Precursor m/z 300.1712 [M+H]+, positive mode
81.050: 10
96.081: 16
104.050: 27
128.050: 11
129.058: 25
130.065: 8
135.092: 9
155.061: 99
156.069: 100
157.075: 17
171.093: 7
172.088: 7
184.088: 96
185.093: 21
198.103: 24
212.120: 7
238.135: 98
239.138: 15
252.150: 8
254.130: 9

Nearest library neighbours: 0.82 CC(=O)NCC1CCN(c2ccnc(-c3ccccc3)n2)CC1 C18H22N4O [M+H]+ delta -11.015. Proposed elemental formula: C17H21N3O2. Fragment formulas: 254.130 C15H16N3O+, 252.150 C16H18N3+, 238.135 C15H16N3+, 198.103 C12H12N3+, 184.088 C11H10N3+, 156.069 C10H8N2+, 155.061 C10H7N2+, 96.081 C6H10N+. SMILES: c1cnc(-c2ccccc2)nc1N1CCC(O)(COC)CC1. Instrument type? Bruker timsTOF Pro 2. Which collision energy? 60 eV. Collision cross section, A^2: 174.2.
